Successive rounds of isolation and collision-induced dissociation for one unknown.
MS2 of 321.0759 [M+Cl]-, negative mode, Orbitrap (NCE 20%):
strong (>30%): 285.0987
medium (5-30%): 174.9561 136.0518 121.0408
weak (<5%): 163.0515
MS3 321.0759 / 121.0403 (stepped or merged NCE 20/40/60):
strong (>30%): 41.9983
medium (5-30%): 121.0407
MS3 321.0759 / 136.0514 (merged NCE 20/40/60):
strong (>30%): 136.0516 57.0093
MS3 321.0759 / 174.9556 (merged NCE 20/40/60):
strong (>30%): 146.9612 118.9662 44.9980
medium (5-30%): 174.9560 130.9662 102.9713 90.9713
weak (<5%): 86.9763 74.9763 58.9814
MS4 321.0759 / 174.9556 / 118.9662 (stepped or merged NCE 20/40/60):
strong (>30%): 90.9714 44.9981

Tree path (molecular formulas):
C14H14ClN4O3-, minus C8H9ClN2O2 gives C6H5N2O-
C14H14ClN4O3-, minus C8H8ClNO2 gives C6H6N3O-
Question: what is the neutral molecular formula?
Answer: C14H14N4O3
Question: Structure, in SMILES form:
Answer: Cc1ncc(CO)c(C=NNC(=O)c2ccncc2)c1O
Question: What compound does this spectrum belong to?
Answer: Pyridoxal isonicotinoyl hydrazone
